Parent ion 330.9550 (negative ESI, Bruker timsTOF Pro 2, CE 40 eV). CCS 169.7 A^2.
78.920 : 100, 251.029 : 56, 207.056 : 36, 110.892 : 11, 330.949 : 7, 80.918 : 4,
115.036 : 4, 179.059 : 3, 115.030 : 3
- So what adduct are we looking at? [M-H]-
- Write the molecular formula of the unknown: C14H9BrN2OS
- Which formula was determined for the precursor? C14H8BrN2OS-
- Key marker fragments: 78.920 = bromide
- Please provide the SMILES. O=c1[nH]c(C=Cc2cc(Br)cs2)nc2ccccc12
